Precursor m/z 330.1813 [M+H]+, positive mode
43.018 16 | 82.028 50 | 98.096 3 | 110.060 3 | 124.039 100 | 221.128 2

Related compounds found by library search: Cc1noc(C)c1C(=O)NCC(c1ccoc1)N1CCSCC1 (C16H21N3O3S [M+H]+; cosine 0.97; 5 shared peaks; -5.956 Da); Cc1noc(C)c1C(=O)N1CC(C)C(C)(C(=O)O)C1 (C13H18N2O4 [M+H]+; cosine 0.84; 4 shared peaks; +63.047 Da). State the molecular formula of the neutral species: C18H23N3O3. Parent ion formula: C18H24N3O3+. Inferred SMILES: c1c(OCC2CCCN(C(=O)c3c(C)noc3C)C2)ccnc1C. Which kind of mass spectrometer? Orbitrap ID-X. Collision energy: 60% (normalized).
